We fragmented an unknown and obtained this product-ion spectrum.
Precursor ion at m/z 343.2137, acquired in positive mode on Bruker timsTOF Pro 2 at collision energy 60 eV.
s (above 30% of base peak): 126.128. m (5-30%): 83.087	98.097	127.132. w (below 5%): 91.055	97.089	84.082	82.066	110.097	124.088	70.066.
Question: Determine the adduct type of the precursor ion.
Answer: [M+H]+
Question: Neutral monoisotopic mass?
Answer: 342.2056
Question: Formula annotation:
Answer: C19H26N4O2
Question: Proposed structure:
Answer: CC1CCCCN1CCOc1ccccc1C(=O)Nc1cnn(C)c1
Question: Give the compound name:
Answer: N-(1-methyl-1H-pyrazol-4-yl)-2-[2-(2-methylpiperidin-1-yl)ethoxy]benzamide
